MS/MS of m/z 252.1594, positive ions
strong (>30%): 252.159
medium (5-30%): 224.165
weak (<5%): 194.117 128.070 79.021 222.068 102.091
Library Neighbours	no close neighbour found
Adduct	[M+H-H2O]+
Neutral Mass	269.1627
Formula	C14H23NO4
Fragments	224.165 C13H22NO2+; 194.117 C11H16NO2+
Neutral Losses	CO (carbon monoxide) to 224.165
Smiles	CC1COCCN1C(=O)CC1(CC(=O)O)CCCC1
Instrument	Orbitrap ID-X
Collision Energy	NCE 20
